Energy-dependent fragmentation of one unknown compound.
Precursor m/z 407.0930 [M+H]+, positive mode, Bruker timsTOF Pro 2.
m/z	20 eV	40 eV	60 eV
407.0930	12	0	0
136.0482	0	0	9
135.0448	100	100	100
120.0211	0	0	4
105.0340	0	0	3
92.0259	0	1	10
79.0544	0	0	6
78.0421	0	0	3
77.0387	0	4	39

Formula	C20H20Cl2N2O3
Smiles	c1c(Cl)cc(Cl)cc1C(=O)N1CCCN(C(=O)c2ccccc2OC)CC1
